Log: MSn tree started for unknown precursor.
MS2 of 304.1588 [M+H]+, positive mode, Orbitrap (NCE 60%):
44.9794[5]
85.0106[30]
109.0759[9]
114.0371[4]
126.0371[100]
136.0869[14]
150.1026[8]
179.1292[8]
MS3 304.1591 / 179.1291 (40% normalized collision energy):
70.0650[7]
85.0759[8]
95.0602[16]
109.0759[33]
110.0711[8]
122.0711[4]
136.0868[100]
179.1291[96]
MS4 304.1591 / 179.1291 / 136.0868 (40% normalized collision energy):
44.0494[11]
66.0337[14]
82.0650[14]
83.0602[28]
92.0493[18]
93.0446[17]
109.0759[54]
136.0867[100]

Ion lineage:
C15H22N5S+, minus C6H7NS gives C9H15N4+, minus C2H5N gives C7H10N3+
1. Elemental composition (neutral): C15H21N5S
2. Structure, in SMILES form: Cc1nc(C)c(CN2CCN(c3ncncc3C)CC2)s1
